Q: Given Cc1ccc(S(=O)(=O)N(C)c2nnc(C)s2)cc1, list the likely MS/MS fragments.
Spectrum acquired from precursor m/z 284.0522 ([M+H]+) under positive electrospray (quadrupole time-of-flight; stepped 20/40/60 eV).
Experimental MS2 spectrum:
- DOMINANT [above 30% of base peak]: 91.0547 128.0281 129.0358 284.0526
- INTERMEDIATE [5-30%]: 99.0017 155.0164
- MINOR [below 5%]: 65.0391 75.0142 88.0096 139.0216 147.0920
CCS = 159.5
